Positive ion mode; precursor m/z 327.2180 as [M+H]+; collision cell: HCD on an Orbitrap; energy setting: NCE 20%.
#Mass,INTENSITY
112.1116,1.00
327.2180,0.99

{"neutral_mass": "326.2107", "formula": "C19H26N4O", "fragments": "112.1116 C7H14N+", "smiles": "Cc1cccc(C)c1NC(=O)c1cnn(CCN2CCCCC2)c1"}
